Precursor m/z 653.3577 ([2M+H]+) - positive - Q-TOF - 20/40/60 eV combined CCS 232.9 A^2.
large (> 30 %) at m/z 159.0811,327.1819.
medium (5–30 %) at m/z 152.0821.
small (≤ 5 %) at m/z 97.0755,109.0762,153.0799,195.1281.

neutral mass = 326.1743
formula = C18H22N4O2
precursor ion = C36H45N8O4+
fragments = 327.1819 C18H23N4O2+, 159.0811 C11H11O+, 152.0821 C7H10N3O+, 109.0762 C6H9N2+
smiles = Cc1cc(CNC(=O)NC(C)c2oc3ccccc3c2C)n(C)n1
